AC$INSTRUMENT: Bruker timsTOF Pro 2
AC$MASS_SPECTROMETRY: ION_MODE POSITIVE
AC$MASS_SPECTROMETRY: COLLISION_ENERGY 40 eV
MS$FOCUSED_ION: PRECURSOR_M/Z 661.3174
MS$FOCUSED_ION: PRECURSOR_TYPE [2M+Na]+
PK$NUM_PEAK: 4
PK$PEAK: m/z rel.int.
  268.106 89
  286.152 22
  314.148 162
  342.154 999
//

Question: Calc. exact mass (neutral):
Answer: 319.1644
Question: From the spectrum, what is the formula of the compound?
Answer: C15H21N5O3
Question: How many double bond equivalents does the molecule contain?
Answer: 8
Question: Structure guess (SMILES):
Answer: c1c(C(=O)Nc2cc(C)ccn2)nnn1CC(OCC)OCC
Question: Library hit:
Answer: 1-(2,2-diethoxyethyl)-N-(4-methylpyridin-2-yl)-1H-1,2,3-triazole-4-carboxamide
